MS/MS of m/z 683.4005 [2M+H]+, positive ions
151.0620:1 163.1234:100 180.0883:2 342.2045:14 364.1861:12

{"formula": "C17H23N7O", "smiles": "CC1(C)CN(C(=O)c2nc3n(n2)CCCN3)C1c1nccn1C1CC1", "instrument": "Bruker timsTOF Pro 2", "collision_energy": "40 eV", "ccs": "256.0"}
